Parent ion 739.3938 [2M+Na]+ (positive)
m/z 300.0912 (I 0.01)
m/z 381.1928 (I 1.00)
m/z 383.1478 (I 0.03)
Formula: C19H26N4O3
Instrument: Bruker timsTOF Pro 2
Collision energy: 40 eV
CCS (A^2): 254.3
